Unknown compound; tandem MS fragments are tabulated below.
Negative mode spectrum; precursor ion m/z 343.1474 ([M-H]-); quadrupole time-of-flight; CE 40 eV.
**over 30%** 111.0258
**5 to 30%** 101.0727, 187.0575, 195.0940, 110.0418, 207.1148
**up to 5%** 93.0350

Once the [M-H]- adduct is accounted for, M = 343.1474 + 1.0073 = 344.1547 Da.
Formula: C19H21FN2O3, +3.1 ppm, RDBE 10 (one of 62 candidates at 10 ppm).
Fragment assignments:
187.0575 C12H8FO-, loss of C7H12N2O2
111.0258 C6H4FO-, loss of C13H16N2O2
101.0727 C4H9N2O-, loss of C15H11FO2
Likely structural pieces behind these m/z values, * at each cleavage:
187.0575 *c1ccccc1Oc1ccccc1F
111.0258 *Oc1ccccc1F
101.0727 *NC(=O)C(C)(C)N*
Verdict: 2-acetamido-N-{[2-(2-fluorophenoxy)phenyl]methyl}-2-methylpropanamide, formula C19H21FN2O3, SMILES CC(=O)NC(C)(C)C(=O)NCc1ccccc1Oc1ccccc1F.
